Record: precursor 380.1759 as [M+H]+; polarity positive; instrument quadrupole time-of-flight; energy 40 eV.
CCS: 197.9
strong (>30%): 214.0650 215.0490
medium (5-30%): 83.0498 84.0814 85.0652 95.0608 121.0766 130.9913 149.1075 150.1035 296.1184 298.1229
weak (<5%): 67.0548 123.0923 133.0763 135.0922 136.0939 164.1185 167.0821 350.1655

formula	C17H25N5O3S
smiles	Cn1cc(C2CCCCN2S(=O)(=O)c2cnn(C3CCOCC3)c2)cn1
name	2-(1-methyl-1H-pyrazol-4-yl)-1-{[1-(oxan-4-yl)-1H-pyrazol-4-yl]sulfonyl}piperidine
